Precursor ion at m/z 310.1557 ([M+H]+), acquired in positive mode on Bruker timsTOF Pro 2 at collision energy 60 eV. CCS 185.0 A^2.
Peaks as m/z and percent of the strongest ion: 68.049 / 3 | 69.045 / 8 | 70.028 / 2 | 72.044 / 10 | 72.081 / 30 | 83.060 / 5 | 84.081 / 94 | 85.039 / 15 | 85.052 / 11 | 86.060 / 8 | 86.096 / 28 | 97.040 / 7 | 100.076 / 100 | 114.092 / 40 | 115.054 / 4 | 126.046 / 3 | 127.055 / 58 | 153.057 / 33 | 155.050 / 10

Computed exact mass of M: 309.1477
Possible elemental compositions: C18H19N3O2 (+2.3 ppm), C16H24NO3P (-3.1 ppm), C10H23N5O4S (+4.4 ppm), C15H23N3O2S (-8.7 ppm), C11H24N3O5P (+9.9 ppm); 26 CHNOPSFCl formulas within 10 ppm
Chemical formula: C18H19N3O2
Elemental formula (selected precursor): C18H20N3O2+
Annotate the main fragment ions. 127.055 C10H7+, 114.092 C6H12NO+, 100.076 C5H10NO+, 84.081 C5H10N+, 72.081 C4H10N+
Connectivity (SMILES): CCN1CCOC(c2nnc(-c3ccc4ccccc4c3)o2)C1
